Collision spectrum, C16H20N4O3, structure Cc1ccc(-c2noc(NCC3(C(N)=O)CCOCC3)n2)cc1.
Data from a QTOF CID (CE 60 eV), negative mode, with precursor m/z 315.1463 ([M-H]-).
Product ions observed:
83.050|3.8% <C5H7O->
97.016|10.8%
98.060|25.0% <C5H8NO->
108.046|100.0% <C6H6NO->
110.060|51.7% <C6H8NO->
116.053|2.9%
126.056|80.0% <C6H8NO2->
128.071|26.2% <C6H10NO2->
131.060|2.1% <C8H7N2->
174.067|2.5% <C9H8N3O->
